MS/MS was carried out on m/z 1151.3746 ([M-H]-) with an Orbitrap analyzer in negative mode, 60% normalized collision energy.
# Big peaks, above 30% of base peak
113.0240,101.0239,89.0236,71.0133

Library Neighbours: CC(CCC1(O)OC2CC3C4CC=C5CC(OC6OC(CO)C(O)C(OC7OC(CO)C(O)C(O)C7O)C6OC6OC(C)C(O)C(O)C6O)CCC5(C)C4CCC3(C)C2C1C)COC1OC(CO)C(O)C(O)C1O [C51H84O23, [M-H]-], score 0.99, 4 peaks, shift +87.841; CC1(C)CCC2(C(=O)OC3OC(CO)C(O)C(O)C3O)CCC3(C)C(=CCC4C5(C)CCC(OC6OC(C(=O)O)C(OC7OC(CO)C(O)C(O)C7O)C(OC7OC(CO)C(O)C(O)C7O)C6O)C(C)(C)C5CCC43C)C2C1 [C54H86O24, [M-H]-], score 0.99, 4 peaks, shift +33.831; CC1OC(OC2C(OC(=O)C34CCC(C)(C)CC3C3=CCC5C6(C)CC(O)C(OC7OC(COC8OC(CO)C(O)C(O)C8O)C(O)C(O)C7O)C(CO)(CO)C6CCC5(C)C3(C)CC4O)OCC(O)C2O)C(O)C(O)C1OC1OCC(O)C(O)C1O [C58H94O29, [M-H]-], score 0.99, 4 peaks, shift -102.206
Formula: C42H72O36
Fragments: 113.0240 C5H5O3-, 101.0239 C4H5O3-, 71.0133 C3H3O2-
Class: Organooxygen compounds
Name: 1-Kestoheptaose
Smiles: OCC1OC(OC2(COC3(COC4(COC5(COC6(COC7(CO)OC(CO)C(O)C7O)OC(CO)C(O)C6O)OC(CO)C(O)C5O)OC(CO)C(O)C4O)OC(CO)C(O)C3O)OC(CO)C(O)C2O)C(O)C(O)C1O
